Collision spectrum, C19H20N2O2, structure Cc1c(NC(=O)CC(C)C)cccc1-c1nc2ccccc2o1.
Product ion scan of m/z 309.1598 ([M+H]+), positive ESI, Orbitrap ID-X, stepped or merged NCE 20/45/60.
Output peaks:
57.0695	173	C4H9+
106.0648	40	C7H8N+
132.0679	52
208.0758	25	C14H10NO+
210.0788	111	C13H10N2O+
225.1023	831	C14H13N2O+
309.1598	999	C19H21N2O2+
